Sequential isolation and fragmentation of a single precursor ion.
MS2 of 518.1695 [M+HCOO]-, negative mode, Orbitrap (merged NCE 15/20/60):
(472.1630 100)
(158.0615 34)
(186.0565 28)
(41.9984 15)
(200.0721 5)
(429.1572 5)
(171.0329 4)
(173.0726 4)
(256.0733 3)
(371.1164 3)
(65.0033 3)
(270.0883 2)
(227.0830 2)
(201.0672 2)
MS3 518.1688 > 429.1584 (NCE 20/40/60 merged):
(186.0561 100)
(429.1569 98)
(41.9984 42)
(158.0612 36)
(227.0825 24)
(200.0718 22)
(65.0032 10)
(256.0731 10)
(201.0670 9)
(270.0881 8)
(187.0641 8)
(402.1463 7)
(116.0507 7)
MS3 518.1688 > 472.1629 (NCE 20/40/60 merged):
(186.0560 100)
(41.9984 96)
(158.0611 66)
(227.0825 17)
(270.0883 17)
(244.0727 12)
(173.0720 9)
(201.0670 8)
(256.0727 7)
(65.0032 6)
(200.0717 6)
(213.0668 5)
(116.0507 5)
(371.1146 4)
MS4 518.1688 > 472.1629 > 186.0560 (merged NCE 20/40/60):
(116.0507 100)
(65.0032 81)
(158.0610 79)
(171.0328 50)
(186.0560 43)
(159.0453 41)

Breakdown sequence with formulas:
C26H24N5O7- -(C2H3NO3)-> C24H21N4O4-
C26H24N5O7- -(CH2O2)-> C25H22N5O5- -(C14H14N4O3)-> C11H8NO2-
Question: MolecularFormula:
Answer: C25H23N5O5
Question: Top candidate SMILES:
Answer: Cc1cc(-c2cc(C(=O)NCc3cccc(C4(C)NC(=O)NC4=O)c3)c3c(C)noc3n2)c(C)o1
